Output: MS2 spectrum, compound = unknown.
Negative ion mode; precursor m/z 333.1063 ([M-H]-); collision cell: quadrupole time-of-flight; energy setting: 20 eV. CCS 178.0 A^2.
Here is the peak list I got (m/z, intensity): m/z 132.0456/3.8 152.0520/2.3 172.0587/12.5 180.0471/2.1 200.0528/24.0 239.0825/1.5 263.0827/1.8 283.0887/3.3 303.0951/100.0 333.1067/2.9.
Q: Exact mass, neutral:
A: 334.1129
Q: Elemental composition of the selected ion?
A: C17H15F2N2O3-
Q: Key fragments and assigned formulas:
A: 303.0951 C16H13F2N2O2-; 283.0887 C16H12FN2O2-; 132.0456 C8H6NO-
Q: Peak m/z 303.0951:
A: C16H13F2N2O2-
Q: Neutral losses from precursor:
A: CH2O (formaldehyde) to 303.0951
Q: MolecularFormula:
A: C17H16F2N2O3
Q: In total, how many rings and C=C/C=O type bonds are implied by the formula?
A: 10
Q: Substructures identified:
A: amide, benzene ring, pyridine
Q: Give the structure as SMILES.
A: O=C(NC1(c2ccccc2)COC1)c1cccc(OCC(F)F)n1
